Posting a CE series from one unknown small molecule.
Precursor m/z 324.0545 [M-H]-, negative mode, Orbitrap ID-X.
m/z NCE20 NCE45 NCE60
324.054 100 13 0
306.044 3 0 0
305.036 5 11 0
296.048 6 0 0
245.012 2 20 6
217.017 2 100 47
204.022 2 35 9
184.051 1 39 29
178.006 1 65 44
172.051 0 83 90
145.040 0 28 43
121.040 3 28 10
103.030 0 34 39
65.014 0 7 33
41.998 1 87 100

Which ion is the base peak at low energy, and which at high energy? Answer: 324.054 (C17H11ClN3O2-) and 41.998 (CNO-), respectively.
1. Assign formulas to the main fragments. 245.012 C12H6ClN2O2-; 217.017 C11H6ClN2O-; 204.022 C11H7ClNO-; 184.051 C10H6N3O-; 121.040 C6H5N2O-; 103.030 C6H3N2-; 41.998 CNO-
2. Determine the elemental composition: C17H12ClN3O2
3. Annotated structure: O=C(NN=Cc1ccc(-c2ccc(Cl)cc2)o1)c1cccnc1
